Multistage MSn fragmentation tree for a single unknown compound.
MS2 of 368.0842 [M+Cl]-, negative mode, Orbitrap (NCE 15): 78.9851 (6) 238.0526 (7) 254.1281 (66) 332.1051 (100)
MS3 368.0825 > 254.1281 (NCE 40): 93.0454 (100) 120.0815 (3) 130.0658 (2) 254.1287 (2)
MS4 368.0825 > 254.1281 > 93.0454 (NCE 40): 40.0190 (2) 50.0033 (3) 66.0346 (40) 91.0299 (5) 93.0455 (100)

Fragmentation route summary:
C16H19ClN3O3S- -(CH3ClO2S)-> C15H16N3O- -(C10H11NO)-> C5H5N2-
What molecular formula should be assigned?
C16H19N3O3S
What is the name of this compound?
2-[2,5-dimethyl(methylsulfonyl)anilino]-N-(3-pyridinyl)acetamide
Structural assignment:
Cc1ccc(C)c(N(CC(=O)Nc2cccnc2)S(C)(=O)=O)c1
